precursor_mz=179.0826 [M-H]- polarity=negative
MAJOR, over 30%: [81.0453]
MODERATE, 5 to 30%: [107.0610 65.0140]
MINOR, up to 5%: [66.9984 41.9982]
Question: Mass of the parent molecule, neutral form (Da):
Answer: 180.0899
Question: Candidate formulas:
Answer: C9H12N2O2 (0.0 ppm), C4H13ClN6 (+4.7 ppm)
Question: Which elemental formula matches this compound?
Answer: C9H12N2O2
Question: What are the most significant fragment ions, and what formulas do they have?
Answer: 107.0610 C6H7N2-; 81.0453 C4H5N2-; 65.0140 C3HN2-
Question: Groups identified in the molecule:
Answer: carboxylic acid, imidazole
Question: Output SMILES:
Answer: O=C(O)CC1CCn2cncc2C1
Question: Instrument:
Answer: Orbitrap ID-X
Question: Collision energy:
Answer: 60% (normalized)
